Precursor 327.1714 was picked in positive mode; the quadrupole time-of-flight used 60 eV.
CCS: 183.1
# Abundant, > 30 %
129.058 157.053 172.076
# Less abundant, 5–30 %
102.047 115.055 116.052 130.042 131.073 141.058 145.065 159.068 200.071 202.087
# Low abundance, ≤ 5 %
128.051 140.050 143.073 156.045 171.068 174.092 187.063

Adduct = [M+H]+
Formula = C19H22N2O3
Smiles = c1c(C(=O)N2CCC3(CCOC3)C2)c(C)nc2cc(OC)ccc12
